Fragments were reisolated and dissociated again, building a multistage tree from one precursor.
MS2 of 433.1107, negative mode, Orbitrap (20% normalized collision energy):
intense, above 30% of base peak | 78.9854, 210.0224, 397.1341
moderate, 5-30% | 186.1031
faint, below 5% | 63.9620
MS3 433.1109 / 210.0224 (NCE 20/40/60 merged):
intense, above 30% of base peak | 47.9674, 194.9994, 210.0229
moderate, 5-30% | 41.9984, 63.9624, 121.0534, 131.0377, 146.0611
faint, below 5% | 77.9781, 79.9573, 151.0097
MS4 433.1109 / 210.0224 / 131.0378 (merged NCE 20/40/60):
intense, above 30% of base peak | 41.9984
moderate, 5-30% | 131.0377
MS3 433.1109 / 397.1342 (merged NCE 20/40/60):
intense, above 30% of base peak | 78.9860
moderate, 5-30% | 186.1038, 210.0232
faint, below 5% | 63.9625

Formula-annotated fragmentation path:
C20H22ClN4O3S-, minus C11H14ClN3 gives C9H8NO3S-, minus CH3O2S gives C8H5NO-
C20H22ClN4O3S-, minus ClH gives C20H21N4O3S-
Identify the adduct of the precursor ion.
[M+Cl]-
Formula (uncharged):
C20H22N4O3S
Inferred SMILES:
Cc1nn(C)c(NC(=O)Nc2ccc(CS(C)(=O)=O)cc2)c1-c1ccccc1
Substance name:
3-(1,3-dimethyl-4-phenyl-1H-pyrazol-5-yl)-1-[4-(methanesulfonylmethyl)phenyl]urea
